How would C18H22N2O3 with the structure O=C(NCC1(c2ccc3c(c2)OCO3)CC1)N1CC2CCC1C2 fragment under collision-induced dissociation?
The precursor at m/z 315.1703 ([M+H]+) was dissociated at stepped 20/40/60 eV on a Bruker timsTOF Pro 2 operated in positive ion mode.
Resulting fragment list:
SHORT (<5%):
117.070 [C9H9+], 175.076 [C11H11O2+]
MEDIUM (5-30%):
77.039 [C6H5+], 79.054 [C6H7+], 96.081 [C6H10N+], 98.096 [C6H12N+], 141.103 [C7H13N2O+], 147.044 [C9H7O2+]
TALL (>30%):
80.049 [C5H6N+], 81.070 [C6H9+], 124.076 [C7H10NO+], 315.171 [C18H23N2O3+]
Collision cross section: 172.8
